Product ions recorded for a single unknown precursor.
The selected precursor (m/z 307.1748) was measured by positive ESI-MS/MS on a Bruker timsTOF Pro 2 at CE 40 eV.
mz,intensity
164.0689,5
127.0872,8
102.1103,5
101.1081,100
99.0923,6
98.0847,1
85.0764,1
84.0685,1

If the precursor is [M+H]+, then M = 307.1748 - 1.0073 = 306.1675 Da.
How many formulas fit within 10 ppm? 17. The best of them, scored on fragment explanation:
C13H21F3N4O +2.5 ppm, 96%
C11H18N10O +3.3 ppm, 96%
C11H26N6S2 +4.9 ppm, 96%
C15H22N4O3 -5.4 ppm, 96%
Candidates C13H21F3N4O and C11H18N10O explain the spectrum equally; C13H21F3N4O is correct (+2.5 ppm, RDBE 4).
Candidate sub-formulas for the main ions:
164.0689 C7H9F3N+, loss of C6H13N3O
127.0872 C6H11N2O+, loss of C7H11F3N2
101.1081 C5H13N2+, loss of C8H9F3N2O
99.0923 C5H11N2+, loss of C8H11F3N2O
Q: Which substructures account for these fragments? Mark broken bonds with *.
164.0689 *CC12CNCC1(C(F)(F)F)C2
127.0872 *C(=O)N1CCN(C)CC1
101.1081 *N1CCN(C)CC1
99.0923 *N1CCN(C)CC1
Thus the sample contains rac-4-methyl-N-{[(1R,5S)-5-(trifluoromethyl)-3-azabicyclo[3.1.0]hexan-1-yl]methyl}piperazine-1-carboxamide (C13H21F3N4O), drawn as CN1CCN(C(=O)NCC23CNCC2(C(F)(F)F)C3)CC1.
